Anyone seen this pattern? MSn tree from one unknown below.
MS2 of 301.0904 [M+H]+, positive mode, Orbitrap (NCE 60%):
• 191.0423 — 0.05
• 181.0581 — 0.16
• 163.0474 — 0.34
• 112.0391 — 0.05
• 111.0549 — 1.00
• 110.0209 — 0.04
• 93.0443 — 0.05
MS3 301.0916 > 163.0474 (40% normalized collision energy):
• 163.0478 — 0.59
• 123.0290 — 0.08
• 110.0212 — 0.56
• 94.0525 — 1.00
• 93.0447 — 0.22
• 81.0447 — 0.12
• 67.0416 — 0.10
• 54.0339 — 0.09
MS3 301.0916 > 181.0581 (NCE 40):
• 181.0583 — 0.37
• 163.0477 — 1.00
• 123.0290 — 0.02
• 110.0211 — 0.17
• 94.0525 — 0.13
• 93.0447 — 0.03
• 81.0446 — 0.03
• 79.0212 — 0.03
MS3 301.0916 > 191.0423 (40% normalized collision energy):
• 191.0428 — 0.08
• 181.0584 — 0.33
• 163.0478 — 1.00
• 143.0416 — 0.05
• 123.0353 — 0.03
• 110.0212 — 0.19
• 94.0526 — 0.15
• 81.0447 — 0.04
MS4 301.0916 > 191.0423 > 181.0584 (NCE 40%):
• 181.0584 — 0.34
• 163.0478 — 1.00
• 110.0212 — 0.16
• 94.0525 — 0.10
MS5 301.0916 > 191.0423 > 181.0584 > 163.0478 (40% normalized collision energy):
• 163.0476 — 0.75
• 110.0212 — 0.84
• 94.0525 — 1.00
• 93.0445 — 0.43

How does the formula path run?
C12H12F3N4O2+ -(C6H6N2O2)-> C6H6F3N2+
C12H12F3N4O2+ -(C5H6N2O)-> C7H6F3N2O+
{"formula": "C12H11F3N4O2", "smiles": "O=C(Cc1ccn(CC(F)(F)F)n1)Nc1ncccc1O", "name": "N-(3-hydroxypyridin-2-yl)-2-[1-(2,2,2-trifluoroethyl)-1H-pyrazol-3-yl]acetamide"}
